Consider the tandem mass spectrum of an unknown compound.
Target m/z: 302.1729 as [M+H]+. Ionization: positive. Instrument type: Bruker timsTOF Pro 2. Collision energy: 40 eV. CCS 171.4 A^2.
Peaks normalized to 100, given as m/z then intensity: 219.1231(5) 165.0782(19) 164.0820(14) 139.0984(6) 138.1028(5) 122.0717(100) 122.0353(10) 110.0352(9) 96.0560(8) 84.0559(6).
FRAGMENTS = 165.0782 C7H9N4O+; 164.0820 C8H10N3O+; 139.0984 C6H11N4+; 122.0717 C6H8N3+; 122.0353 C5H4N3O+; 110.0352 C4H4N3O+; 96.0560 C4H6N3+; 84.0559 C3H6N3+
FORMULA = C14H19N7O
SMILES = O=C(Nc1ccnn1C1CCC1)NC1CCCn2ncnc21
NAME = 1-(1-cyclobutyl-1H-pyrazol-5-yl)-3-{5H,6H,7H,8H-[1,2,4]triazolo[1,5-a]pyridin-8-yl}urea
